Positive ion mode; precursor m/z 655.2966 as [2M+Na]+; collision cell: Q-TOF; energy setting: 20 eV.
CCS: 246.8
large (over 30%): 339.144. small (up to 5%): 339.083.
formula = C16H20N4O3
precursor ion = C32H40N8NaO6+
